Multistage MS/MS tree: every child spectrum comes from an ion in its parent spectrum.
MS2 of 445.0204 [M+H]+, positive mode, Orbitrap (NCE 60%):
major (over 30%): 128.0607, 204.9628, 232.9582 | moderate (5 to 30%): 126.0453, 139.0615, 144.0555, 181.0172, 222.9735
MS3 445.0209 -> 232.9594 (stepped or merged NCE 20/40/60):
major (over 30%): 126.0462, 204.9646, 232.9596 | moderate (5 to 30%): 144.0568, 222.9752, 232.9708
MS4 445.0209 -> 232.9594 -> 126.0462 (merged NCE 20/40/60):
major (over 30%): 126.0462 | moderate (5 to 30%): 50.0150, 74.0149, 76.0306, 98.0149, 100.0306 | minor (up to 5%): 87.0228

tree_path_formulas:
C20H18BrN2O3S+ -(C9H12N2O2S)-> C11H6BrO+ -(CBrO)-> C10H6+
FORMULA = C20H17BrN2O3S
NAME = 5-bromo-N-[(2,4-dimethoxyphenyl)carbamothioyl]naphthalene-1-carboxamide
SMILES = COc1ccc(NC(=S)NC(=O)c2cccc3c(Br)cccc23)c(OC)c1
